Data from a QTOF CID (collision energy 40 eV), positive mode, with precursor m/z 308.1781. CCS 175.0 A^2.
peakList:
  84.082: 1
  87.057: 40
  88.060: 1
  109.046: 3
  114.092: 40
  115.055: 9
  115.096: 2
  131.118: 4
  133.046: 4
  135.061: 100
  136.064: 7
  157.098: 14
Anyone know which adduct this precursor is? [M+H]+. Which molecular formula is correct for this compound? C16H22FN3O2. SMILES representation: O=C(NCCN1CCOCC1)NC1CCc2cc(F)ccc21.
